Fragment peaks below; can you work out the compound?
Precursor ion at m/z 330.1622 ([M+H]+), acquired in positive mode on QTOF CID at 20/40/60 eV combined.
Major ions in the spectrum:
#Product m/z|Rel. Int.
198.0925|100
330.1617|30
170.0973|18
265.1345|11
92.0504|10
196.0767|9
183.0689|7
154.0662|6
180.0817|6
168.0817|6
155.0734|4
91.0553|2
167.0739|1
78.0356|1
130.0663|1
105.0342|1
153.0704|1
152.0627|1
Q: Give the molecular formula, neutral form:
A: C18H20FN3O2
Q: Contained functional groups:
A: amide, tertiary amine, benzene ring, pyridine, pyrrolidine
Q: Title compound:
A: (2S,4R)-4-fluoro-1-({3-[(pyridin-2-yl)methoxy]phenyl}methyl)pyrrolidine-2-carboxamide
Q: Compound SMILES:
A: NC(=O)C1CC(F)CN1Cc1cccc(OCc2ccccn2)c1
